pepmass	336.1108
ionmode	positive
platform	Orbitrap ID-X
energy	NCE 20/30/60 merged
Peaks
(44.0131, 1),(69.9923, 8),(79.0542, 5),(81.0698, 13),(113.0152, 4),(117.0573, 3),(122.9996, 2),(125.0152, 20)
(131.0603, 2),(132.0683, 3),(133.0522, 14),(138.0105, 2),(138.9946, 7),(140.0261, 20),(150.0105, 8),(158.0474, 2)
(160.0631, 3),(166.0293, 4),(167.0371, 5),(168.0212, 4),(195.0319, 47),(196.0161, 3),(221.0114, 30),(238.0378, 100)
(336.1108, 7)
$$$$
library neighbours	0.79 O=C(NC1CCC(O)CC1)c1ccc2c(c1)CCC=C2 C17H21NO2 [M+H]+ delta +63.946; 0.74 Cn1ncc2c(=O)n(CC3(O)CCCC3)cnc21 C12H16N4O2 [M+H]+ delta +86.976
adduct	[M+H]+
formula	C16H18ClN3O3
groups	alcohol, urea, benzene ring, aryl chloride
smiles	O=C(Nc1cc(-c2cccc(Cl)c2)on1)NC1CCC(O)CC1
